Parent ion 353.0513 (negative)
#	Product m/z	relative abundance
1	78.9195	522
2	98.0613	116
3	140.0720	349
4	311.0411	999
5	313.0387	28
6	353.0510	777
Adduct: [M-H]-
Formula: C15H19BrN2O3
Fragments: 311.0411 C13H16BrN2O2-, 140.0720 C7H10NO2-, 98.0613 C5H8NO-, 78.9195 Br-
Diagnostic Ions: 78.9195 = bromide
Smiles: c1cc(Br)cc(CNC(=O)C2(O)CCCN(C(C)=O)C2)c1
Name: 1-acetyl-N-[(3-bromophenyl)methyl]-3-hydroxypiperidine-3-carboxamide
Instrument: Bruker timsTOF Pro 2
Collision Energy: 20/40/60 eV combined
Ccs: 177.8
